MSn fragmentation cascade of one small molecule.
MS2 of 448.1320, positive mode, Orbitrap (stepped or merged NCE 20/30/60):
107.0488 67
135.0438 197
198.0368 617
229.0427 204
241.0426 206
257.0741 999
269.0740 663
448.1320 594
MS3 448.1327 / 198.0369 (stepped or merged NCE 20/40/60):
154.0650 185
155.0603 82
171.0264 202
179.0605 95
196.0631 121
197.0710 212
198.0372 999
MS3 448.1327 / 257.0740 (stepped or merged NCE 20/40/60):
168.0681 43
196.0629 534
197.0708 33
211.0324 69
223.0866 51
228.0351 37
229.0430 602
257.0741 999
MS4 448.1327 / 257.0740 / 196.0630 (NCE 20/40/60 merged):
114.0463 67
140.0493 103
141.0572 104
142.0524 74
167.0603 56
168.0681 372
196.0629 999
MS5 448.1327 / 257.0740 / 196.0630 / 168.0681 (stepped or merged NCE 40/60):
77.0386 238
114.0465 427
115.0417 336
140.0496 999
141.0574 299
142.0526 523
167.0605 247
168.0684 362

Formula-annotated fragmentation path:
C24H22N3O4S+, minus C12H14N2O4 gives C12H8NS+
C24H22N3O4S+, minus C10H9NO3 gives C14H13N2OS+, minus C2H5S gives C12H8N2O+, minus CO gives C11H8N2+
1. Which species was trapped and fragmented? [M+H]+
2. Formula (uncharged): C24H21N3O4S
3. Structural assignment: N(Cc1ccc2c(c1)Sc1ncccc1C(=O)N2CC)C(=O)C1COc2ccccc2O1
